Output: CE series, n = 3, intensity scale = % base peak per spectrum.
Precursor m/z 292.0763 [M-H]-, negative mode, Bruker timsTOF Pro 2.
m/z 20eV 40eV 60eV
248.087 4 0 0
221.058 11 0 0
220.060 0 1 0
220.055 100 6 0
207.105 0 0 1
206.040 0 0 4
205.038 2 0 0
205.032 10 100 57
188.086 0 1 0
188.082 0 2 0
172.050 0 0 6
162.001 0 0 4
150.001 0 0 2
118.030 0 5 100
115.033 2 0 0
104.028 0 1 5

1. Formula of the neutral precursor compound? C13H15N3O3S
2. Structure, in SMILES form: O(C)c1ccc(-c2nnc(SC(C)C(=O)O)n2C)cc1
